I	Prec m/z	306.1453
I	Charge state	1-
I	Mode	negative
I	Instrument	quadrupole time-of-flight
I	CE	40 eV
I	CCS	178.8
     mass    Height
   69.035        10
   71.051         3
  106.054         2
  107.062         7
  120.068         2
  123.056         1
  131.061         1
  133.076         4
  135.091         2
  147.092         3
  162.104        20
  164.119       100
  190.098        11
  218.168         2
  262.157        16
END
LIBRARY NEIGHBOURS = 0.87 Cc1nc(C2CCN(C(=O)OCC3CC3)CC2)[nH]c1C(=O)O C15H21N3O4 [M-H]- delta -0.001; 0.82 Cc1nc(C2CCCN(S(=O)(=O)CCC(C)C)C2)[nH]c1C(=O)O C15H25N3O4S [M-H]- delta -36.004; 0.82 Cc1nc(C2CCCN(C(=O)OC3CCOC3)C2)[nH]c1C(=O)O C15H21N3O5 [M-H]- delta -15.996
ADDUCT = [M-H]-
FORMULA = C15H21N3O4
FRAGMENTS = 262.157 C14H20N3O2-; 190.098 C10H12N3O-; 164.119 C9H14N3-; 162.104 C9H12N3-; 133.076 C8H9N2-; 107.062 C6H7N2-; 69.035 C4H5O-
NEUTRAL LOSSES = CO2 (carbon dioxide) to 262.157
SMILES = Cc1nc(C2CCCN(C(=O)OCC3CC3)C2)[nH]c1C(=O)O
